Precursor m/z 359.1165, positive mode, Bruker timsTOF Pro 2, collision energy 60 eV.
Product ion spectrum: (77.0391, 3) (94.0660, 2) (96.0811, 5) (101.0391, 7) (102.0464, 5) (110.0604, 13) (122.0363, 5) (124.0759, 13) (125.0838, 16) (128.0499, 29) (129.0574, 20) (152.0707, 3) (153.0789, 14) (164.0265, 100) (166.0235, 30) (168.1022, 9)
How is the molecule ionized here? [M+H]+. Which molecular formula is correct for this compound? C19H19ClN2O3. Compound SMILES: COc1cc(OC)cc(N(C)C(=O)Cc2c[nH]c3ccc(Cl)cc23)c1.
